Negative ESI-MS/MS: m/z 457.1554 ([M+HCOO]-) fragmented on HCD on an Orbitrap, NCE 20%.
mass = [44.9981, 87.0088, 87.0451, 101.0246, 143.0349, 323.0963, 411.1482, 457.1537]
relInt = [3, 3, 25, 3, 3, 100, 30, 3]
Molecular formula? C16H28O12
Canonical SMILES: C1(O)C(OC2OC(CO)C(O)C(O)C2O)OC(COC(=O)C(C)C)C(O)C1O
